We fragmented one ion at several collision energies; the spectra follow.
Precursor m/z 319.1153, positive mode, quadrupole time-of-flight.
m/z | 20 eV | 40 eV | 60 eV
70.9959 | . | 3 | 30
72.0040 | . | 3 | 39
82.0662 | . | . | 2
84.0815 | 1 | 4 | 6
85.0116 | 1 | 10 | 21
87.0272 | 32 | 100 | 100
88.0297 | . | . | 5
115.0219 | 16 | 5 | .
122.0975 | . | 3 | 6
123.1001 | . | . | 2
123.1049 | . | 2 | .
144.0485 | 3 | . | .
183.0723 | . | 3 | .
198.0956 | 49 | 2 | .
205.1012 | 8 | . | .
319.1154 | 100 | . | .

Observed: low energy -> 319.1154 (C13H23N2O3S2+) base peak; high energy -> 87.0272 (C4H7S+) base peak.
Precursor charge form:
[M+H]+
Product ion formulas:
198.0956 C10H16NOS+, 115.0219 C5H7OS+, 87.0272 C4H7S+, 85.0116 C4H5S+, 72.0040 C3H4S+, 70.9959 C3H3S+
Molecular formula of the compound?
C13H22N2O3S2
Any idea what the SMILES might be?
CSC1(C(=O)N2CCCC(N3CCCS3(=O)=O)C2)CC1
Molecule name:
2-{1-[1-(methylsulfanyl)cyclopropanecarbonyl]piperidin-3-yl}-1lambda6,2-thiazolidine-1,1-dione
